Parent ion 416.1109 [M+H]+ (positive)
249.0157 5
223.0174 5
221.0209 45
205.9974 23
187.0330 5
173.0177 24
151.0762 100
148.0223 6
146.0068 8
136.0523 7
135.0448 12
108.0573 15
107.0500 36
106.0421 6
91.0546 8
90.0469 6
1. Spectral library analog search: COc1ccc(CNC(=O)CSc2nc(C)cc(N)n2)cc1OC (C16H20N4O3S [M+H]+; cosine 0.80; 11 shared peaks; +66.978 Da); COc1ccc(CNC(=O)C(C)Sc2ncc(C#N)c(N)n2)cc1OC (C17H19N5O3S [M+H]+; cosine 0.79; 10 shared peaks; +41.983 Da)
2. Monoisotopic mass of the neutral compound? 415.1024
3. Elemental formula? C20H21N3O3S2
4. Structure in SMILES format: COc1ccc(CNC(=O)CSc2ncnc3sc4c(c23)CCC4)cc1OC
5. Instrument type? Bruker timsTOF Pro 2
6. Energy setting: 60 eV
7. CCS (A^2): 204.0
